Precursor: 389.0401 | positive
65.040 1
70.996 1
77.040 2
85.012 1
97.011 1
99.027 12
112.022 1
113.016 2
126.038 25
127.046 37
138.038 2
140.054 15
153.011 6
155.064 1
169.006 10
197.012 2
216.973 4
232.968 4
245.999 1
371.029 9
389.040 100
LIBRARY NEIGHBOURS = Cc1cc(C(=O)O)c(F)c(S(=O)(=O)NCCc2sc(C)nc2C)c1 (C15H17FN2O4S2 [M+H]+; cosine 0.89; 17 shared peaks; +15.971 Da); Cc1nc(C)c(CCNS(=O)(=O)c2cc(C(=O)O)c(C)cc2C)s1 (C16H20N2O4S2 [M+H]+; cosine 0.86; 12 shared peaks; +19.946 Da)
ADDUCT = [M+H]+
NEUTRAL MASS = 388.0318
CANDIDATE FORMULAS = C15H17ClN2O4S2 (+2.6 ppm), C10H9ClF4N6O4 (+4.7 ppm), C24H8N2O2S (+5.6 ppm); 234 CHNOPSFCl formulas within 10 ppm
FORMULA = C15H17ClN2O4S2
DIAGNOSTIC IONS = 77.040 = phenyl
SMILES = Cc1nc(C)c(CCNS(=O)(=O)c2cc(C)c(Cl)c(C(=O)O)c2)s1
NAME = 2-chloro-5-{[2-(2,4-dimethyl-1,3-thiazol-5-yl)ethyl]sulfamoyl}-3-methylbenzoic acid
INSTRUMENT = Bruker timsTOF Pro 2
COLLISION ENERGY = stepped 20/40/60 eV
CCS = 176.5
